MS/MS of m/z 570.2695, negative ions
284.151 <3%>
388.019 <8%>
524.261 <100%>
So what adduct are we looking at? [M+HCOO]-. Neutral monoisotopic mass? 525.2700. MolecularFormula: C26H35N7O5. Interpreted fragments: 524.261 C26H34N7O5-. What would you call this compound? DTP3. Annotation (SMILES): Oc1ccc(CC(NC(C)=O)C(=O)NC(CCCN=C(N)N)C(=O)NC(Cc2ccccc2)C(N)=O)cc1. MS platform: Orbitrap ID-X. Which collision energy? NCE 20.
